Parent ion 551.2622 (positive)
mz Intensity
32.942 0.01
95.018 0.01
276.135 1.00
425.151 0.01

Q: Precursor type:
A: [2M+H]+
Q: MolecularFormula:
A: C14H17N3O3
Q: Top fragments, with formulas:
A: 276.135 C14H18N3O3+
Q: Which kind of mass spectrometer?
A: Bruker timsTOF Pro 2
Q: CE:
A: 20 eV
Q: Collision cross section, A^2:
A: 217.1
